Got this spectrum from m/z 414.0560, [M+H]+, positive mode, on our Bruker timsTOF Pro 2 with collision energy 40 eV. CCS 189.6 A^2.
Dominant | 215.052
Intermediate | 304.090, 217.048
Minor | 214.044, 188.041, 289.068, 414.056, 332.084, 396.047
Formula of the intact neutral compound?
C19H15N3O4S2
Which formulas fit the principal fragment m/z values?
214.044 C11H8N3S+
Structure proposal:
Cc1ccc(C(=O)O)cc1S(=O)(=O)Nc1ccc(-c2cn3ccsc3n2)cc1
What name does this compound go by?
3-[(4-{imidazo[2,1-b][1,3]thiazol-6-yl}phenyl)sulfamoyl]-4-methylbenzoic acid
